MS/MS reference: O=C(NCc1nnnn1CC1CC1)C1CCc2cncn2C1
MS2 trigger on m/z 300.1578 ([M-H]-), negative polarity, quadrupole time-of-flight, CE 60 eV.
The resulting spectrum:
mz,intensity
93.046,5
95.061,100
107.062,6
119.060,3
123.043,2
131.050,3
132.058,3
158.070,3
197.072,3
198.081,2
Ion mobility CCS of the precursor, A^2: 172.7
